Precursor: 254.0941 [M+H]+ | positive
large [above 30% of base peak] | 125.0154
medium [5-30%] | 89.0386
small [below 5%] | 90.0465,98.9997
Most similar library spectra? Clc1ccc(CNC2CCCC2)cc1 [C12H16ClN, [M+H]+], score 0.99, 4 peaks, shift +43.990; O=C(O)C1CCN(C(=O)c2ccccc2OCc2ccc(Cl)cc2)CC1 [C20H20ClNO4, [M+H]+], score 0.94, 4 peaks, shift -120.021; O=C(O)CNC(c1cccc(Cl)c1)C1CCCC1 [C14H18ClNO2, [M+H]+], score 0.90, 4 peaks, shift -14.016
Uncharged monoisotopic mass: 253.0870
Candidate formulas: C13H16ClNO2 (-0.5 ppm), C11H12FN3O3 (+2.2 ppm), C8H17Cl2N5 (+2.9 ppm); 9 CHNOPSFCl formulas within 5 ppm
Assigned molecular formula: C13H16ClNO2
Key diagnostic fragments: 125.0154 = chlorobenzyl
Which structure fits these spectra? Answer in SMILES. C1(C(=O)O)CCCN(Cc2ccccc2Cl)C1
MS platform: Orbitrap ID-X
Collision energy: NCE 60%
